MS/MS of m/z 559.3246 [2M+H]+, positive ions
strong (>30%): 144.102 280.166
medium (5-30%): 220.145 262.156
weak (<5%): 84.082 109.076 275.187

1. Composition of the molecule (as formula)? C14H21N3O3
2. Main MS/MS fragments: 280.166 C14H22N3O3+, 262.156 C14H20N3O2+, 220.145 C12H18N3O+, 144.102 C7H14NO2+, 109.076 C6H9N2+
3. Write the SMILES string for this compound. Cc1n[nH]c(C)c1CC(=O)N1CCCCC1CC(=O)O
4. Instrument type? Bruker timsTOF Pro 2
5. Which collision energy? 40 eV
6. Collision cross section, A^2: 227.2
